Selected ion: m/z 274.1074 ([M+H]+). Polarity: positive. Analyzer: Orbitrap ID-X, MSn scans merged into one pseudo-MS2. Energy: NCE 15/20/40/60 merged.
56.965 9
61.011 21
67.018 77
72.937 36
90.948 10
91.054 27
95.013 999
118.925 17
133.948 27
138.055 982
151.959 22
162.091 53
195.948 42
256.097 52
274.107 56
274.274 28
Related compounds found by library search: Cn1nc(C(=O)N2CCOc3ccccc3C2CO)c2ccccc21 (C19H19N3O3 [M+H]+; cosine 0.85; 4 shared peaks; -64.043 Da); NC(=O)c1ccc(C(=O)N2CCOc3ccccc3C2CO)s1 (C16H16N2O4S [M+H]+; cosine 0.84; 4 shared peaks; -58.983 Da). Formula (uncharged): C15H15NO4. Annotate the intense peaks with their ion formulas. 256.097 C15H14NO3+; 162.091 C10H12NO+; 138.055 C7H8NO2+; 95.013 C5H3O2+; 67.018 C4H3O+. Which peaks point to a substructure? 91.054 = benzyl/tropylium. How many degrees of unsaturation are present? 9. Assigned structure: O=C(c1ccoc1)N1CCOc2ccccc2C1CO.
